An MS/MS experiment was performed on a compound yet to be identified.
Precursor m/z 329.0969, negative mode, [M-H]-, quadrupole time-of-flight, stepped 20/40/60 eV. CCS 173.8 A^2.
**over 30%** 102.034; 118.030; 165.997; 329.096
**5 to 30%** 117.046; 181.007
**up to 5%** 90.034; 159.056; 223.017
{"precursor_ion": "C17H17N2O3S-", "formula": "C17H18N2O3S", "smiles": "CC(c1ccccc1)C(CO)NS(=O)(=O)c1ccc(C#N)cc1"}
